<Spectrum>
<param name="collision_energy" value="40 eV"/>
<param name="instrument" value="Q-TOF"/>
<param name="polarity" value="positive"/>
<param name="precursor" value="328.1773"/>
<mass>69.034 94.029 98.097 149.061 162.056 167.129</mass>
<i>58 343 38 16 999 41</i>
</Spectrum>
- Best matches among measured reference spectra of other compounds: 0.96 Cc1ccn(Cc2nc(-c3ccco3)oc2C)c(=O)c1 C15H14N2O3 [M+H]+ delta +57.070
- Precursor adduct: [M+H]+
- Candidate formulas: C17H21N5O2 (+1.5 ppm), C14H25ClF3N3 (+3.4 ppm), C14H27F2NO3S (+6.3 ppm), C11H26ClN5O4 (+8.2 ppm), C17H26FNO2S (+9.8 ppm); 30 CHNOPSFCl formulas within 10 ppm
- Which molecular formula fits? C17H21N5O2
- Fragment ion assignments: 167.129 C8H15N4+; 162.056 C9H8NO2+; 98.097 C6H12N+; 94.029 C5H4NO+; 69.034 C4H5O+
- Rings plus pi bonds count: 10
- Identify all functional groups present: tertiary amine, piperidine, furan
- So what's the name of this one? 1-{[2-(furan-2-yl)-5-methyl-1,3-oxazol-4-yl]methyl}-3-[(1H-1,2,4-triazol-1-yl)methyl]piperidine
- Elucidated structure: o1c(-c2ccco2)nc(CN2CCCC(Cn3cncn3)C2)c1C
